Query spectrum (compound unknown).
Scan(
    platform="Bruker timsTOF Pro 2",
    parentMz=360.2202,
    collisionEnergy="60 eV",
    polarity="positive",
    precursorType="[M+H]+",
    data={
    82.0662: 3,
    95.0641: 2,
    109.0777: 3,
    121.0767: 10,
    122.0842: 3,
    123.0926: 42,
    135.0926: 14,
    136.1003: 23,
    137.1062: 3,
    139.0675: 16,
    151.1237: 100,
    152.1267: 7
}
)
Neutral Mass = 359.2121
Precursor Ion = C19H27FN5O+
Fragments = 139.0675 C7H8FN2+, 82.0662 C5H8N+
Formula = C19H26FN5O
Rdbe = 9
Groups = amide, aniline nitrogen, pyridine, piperazine, pyrazole, aryl fluoride
Smiles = CCc1nn(C)c(CC)c1CC(=O)N1CCN(c2ccc(F)cn2)CC1
